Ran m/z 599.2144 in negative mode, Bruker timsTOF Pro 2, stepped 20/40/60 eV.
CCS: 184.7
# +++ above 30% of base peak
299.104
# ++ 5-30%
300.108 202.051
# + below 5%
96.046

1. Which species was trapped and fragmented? [2M-H]-
2. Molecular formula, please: C16H16N2O4
3. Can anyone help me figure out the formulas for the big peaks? 299.104 C16H15N2O4-; 202.051 C11H8NO3-; 96.046 C5H6NO-
4. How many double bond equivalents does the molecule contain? 10
5. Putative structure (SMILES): C1C(C(=O)O)C1c1ccc(NC(=O)Cc2cc(C)on2)cc1
